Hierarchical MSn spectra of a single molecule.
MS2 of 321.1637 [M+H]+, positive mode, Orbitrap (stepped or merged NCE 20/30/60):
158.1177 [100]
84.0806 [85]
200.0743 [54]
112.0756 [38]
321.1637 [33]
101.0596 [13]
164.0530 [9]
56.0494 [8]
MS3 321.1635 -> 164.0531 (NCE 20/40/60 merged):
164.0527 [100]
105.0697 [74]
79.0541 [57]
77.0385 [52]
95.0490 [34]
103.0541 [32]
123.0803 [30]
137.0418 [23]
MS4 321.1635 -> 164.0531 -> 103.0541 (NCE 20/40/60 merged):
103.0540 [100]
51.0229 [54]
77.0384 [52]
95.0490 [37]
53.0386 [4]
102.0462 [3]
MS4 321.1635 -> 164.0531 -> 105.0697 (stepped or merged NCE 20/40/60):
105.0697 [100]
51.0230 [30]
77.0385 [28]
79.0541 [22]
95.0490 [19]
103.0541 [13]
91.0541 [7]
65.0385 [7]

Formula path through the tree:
C17H25N2O2S+ -(C8H15NO2)-> C9H10NS+ -(CH3NS)-> C8H7+
C17H25N2O2S+ -(C8H15NO2)-> C9H10NS+ -(CHNS)-> C8H9+
- Which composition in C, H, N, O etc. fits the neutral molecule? C17H24N2O2S
- Connectivity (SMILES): CCOC(=O)C1CCCN(C(=S)Nc2cc(C)cc(C)c2)C1
